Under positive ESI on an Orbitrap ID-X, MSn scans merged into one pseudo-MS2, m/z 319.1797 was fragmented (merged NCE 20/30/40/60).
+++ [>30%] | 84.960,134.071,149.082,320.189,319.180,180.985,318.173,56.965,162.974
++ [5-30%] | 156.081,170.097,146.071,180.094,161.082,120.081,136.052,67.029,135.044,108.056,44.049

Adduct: [M]+
Neutral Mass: 319.1797
Formula: C19H21N5
Fragments: 318.173 C19H20N5+; 156.081 C11H10N+; 134.071 C7H8N3+
Rdbe: 12
Smiles: Cc1cc(N2CCN(c3nccc4ccccc34)CC2)nc(C)n1
